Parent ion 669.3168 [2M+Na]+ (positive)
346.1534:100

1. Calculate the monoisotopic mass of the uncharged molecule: 323.1634
2. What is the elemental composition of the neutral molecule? C19H21N3O2
3. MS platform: Bruker timsTOF Pro 2
4. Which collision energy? 20 eV
5. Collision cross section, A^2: 244.6
